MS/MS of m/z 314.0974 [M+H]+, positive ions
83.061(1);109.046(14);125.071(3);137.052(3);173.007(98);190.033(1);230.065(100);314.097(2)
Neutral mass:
313.0896
What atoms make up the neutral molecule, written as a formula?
C13H16FN3O3S
Give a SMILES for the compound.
CCC(NS(=O)(=O)c1ccc(F)c(C)c1)c1noc(C)n1
What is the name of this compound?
4-fluoro-3-methyl-N-[1-(5-methyl-1,2,4-oxadiazol-3-yl)propyl]benzene-1-sulfonamide
MS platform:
Bruker timsTOF Pro 2
Which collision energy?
20 eV
CCS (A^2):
168.8
